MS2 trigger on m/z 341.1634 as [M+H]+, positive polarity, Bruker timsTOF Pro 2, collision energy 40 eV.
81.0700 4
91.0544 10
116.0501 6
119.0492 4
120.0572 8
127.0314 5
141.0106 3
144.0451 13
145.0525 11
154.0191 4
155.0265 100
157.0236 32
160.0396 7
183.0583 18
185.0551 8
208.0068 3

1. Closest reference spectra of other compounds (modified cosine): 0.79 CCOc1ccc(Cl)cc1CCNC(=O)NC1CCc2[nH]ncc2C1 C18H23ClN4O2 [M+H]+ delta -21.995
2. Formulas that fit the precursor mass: C9H25N8O2PS (+0.7 ppm), C17H25ClN2O3 (+2.2 ppm), C20H21FN2O2 (-7.6 ppm); 49 CHNOPSFCl formulas within 10 ppm
3. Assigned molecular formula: C17H25ClN2O3
4. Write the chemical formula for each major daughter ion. 183.0583 C10H12ClO+; 160.0396 C9H6NO2+; 155.0265 C8H8ClO+; 144.0451 C9H6NO+; 91.0544 C7H7+
5. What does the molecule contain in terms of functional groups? alcohol; urea; benzene ring; aryl chloride
6. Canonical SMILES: CCOc1ccc(Cl)cc1CCNC(=O)NC1CCC(O)CC1
